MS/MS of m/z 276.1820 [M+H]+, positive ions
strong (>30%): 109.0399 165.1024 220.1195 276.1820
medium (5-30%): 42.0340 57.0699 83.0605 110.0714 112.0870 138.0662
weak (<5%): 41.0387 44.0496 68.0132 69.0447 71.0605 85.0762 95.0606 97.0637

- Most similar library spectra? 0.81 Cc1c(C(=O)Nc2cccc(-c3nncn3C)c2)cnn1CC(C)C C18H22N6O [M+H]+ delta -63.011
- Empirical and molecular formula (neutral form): C14H21N5O
- Present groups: amide, pyrazole
- Candidate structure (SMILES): Cc1c(C(=O)N(C)c2cnn(C)c2)cnn1CC(C)C
- Instrument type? Orbitrap ID-X
- Energy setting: stepped or merged NCE 20/30/60
